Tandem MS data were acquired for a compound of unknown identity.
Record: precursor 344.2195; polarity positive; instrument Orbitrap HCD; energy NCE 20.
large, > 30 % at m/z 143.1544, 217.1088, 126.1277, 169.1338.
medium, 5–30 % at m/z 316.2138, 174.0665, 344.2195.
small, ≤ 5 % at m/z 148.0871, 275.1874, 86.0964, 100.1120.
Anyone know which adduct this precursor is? [M+H]+. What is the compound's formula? C17H25N7O. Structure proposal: Cc1nnnn1-c1cccc(NC(=O)NCCN2CCC(C)CC2)c1.
